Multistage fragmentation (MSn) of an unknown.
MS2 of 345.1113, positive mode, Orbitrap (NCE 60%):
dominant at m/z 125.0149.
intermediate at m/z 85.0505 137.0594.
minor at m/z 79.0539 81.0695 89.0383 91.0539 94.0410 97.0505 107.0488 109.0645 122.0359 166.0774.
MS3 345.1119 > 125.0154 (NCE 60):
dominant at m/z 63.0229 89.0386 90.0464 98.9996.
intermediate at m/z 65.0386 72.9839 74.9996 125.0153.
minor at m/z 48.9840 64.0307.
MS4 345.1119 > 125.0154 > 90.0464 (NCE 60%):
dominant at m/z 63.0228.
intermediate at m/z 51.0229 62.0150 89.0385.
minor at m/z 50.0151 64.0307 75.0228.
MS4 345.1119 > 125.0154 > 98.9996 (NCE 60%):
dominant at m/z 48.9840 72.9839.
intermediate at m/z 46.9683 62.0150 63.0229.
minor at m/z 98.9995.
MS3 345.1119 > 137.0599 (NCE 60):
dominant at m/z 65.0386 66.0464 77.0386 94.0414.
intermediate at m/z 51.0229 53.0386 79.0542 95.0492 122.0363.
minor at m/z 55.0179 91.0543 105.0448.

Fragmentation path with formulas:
C17H18ClN4O2+ -(C10H12N4O2)-> C7H6Cl+ -(Cl)-> C7H6+
C17H18ClN4O2+ -(C10H12N4O2)-> C7H6Cl+ -(C2H2)-> C5H4Cl+
C17H18ClN4O2+ -(C9H9ClN4)-> C8H9O2+
Adduct: [M+H]+
Formula: C17H17ClN4O2
Smiles: COc1cccc(CNc2ncn[nH]2)c1OCc1ccc(Cl)cc1
